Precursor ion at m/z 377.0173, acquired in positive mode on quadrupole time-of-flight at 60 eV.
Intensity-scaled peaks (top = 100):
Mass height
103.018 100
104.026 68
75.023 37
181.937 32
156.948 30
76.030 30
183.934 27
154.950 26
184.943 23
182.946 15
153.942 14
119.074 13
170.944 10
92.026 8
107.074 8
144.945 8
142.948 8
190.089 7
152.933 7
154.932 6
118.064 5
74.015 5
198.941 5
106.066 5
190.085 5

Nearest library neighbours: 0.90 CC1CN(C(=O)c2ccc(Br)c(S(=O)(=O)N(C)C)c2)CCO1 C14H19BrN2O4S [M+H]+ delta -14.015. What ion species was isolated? [M+H]+. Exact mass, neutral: 376.0092. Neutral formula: C13H17BrN2O4S. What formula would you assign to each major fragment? 190.085 C11H12NO2+, 181.937 C7H3BrO+, 154.950 C6H4Br+, 153.942 C6H3Br+, 152.933 C6H2Br+. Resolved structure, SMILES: CN(C)S(=O)(=O)c1cc(C(=O)N2CC(C)(O)C2)ccc1Br.
